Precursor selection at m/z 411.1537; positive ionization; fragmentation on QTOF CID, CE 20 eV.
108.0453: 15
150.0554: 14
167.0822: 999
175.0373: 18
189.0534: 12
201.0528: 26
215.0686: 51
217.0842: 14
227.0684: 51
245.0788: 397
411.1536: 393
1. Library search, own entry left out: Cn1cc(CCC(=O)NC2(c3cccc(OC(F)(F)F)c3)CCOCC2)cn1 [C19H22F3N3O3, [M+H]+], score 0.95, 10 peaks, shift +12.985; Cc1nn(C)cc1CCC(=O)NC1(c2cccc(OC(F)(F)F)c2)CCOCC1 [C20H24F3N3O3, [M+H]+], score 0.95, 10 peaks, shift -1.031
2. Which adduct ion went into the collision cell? [M+H]+
3. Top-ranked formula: C20H21F3N2O4
4. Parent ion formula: C20H22F3N2O4+
5. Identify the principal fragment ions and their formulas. 245.0788 C12H12F3O2+, 227.0684 C12H10F3O+, 215.0686 C11H10F3O+
6. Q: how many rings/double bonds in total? 10
7. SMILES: O=C(CCc1ccc(=O)[nH]c1)NC1(c2cccc(OC(F)(F)F)c2)CCOCC1
